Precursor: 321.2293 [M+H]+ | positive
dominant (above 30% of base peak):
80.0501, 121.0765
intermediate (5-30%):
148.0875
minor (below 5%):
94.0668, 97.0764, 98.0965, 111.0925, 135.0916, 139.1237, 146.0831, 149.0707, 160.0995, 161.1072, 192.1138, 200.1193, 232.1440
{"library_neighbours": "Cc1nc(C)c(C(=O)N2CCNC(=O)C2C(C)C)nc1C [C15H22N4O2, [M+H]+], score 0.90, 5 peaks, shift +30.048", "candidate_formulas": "C17H28N4O2 (+2.5 ppm), C16H33ClN2O2 (-3.2 ppm), C17H36OS2 (+4.0 ppm), C12H26F2N8 (-8.8 ppm); 11 CHNOPSFCl formulas within 10 ppm", "formula": "C17H28N4O2", "fragments": "232.1440 C13H18N3O+; 192.1138 C10H14N3O+; 148.0875 C8H10N3+; 135.0916 C8H11N2+; 121.0765 C7H9N2+; 80.0501 C5H6N+", "rdbe": "6", "smiles": "Cc1nc(C)c(C(=O)N2CCN(CC(C)(C)O)C(C)C2)nc1C", "name": "2-methyl-1-[2-methyl-4-(3,5,6-trimethylpyrazine-2-carbonyl)piperazin-1-yl]propan-2-ol", "instrument": "Bruker timsTOF Pro 2", "collision_energy": "60 eV"}
